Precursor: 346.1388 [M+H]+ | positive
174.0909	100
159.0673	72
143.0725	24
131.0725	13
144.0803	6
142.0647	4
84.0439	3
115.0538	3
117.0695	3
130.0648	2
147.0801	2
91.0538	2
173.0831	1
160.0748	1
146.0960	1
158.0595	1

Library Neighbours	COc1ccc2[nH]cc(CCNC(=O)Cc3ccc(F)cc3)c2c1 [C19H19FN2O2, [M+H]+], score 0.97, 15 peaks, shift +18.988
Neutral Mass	345.1325
Formula	C17H19N3O5
Fragments	174.0909 C11H12NO+, 159.0673 C10H9NO+, 144.0803 C10H10N+, 143.0725 C10H9N+, 131.0725 C9H9N+
Class	Organoheterocyclic compounds > Azolidines
Groups	carboxylic acid, imide, methoxy, urea, benzene ring, indole
Smiles	COc1ccc2[nH]cc(CCN3C(=O)NC(CCC(=O)O)C3=O)c2c1
Instrument	Orbitrap ID-X
Collision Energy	NCE 60
